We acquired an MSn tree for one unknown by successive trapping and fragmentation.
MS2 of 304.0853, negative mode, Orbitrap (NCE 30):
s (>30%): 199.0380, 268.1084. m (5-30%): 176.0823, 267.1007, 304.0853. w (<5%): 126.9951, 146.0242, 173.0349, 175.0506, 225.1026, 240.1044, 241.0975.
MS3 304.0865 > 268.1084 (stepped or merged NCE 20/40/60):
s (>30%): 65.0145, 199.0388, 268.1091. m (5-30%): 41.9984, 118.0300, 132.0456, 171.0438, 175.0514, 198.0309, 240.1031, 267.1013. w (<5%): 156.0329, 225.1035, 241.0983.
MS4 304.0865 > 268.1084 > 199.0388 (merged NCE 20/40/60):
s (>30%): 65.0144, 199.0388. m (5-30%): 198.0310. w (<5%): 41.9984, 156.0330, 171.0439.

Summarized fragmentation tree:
C15H15ClN3O2- -(ClH)-> C15H14N3O2- -(C5H9)-> C10H5N3O2-
Question: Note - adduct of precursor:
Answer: [M-H]-
Question: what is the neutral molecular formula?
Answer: C15H16ClN3O2
Question: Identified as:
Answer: 2-chloro-N-(5-cyclopentyl-1H-pyrazol-3-yl)-5-hydroxybenzamide
Question: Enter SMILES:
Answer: O=C(Nc1cc(C2CCCC2)[nH]n1)c1cc(O)ccc1Cl
